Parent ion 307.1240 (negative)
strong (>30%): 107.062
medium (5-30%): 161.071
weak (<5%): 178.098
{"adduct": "[M-H]-", "candidate_formulas": "C15H26Cl2O2 (+0.9 ppm), C14H20N4O2S (+1.9 ppm), C10H20N4O7 (-6.2 ppm); 35 CHNOPSFCl formulas within 10 ppm", "formula": "C14H20N4O2S", "fragments": "161.071 C9H9N2O-; 107.062 C6H7N2-", "smiles": "C(=O)(CCNC(=O)N1CCSCC1)Nc1ccc(C)cn1", "instrument": "Bruker timsTOF Pro 2", "collision_energy": "40 eV", "ccs": "174.1"}
